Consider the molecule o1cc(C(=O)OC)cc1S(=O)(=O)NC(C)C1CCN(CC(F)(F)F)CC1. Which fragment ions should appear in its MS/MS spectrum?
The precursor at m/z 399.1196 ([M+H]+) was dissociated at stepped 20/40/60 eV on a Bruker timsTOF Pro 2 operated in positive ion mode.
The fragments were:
76.0563: 3
83.0107: 3 "C2H2F3+"
83.0859: 3 "C6H11+"
92.0309: 7 "C3H4F2N+"
110.0216: 19 "C3H3F3N+"
112.0373: 35 "C3H5F3N+"
126.0530: 50 "C4H7F3N+"
138.0530: 44 "C5H7F3N+"
152.0687: 2 "C6H9F3N+"
188.9858: 4 "C6H5O5S+"
194.1154: 94 "C9H15F3N+"
399.1201: 100 "C15H22F3N2O5S+"
CCS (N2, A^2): 185.4
